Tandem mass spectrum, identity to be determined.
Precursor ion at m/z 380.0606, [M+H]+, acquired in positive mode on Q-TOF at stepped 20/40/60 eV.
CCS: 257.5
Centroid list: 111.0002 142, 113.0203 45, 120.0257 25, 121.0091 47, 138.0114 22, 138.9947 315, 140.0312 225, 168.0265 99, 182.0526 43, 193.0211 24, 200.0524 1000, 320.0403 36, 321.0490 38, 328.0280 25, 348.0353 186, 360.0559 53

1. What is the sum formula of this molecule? C17H12ClF2N3O3
2. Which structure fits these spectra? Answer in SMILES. c1ccc(-c2nc(CNc3cc(C(=O)OC)c(F)cc3F)no2)cc1Cl
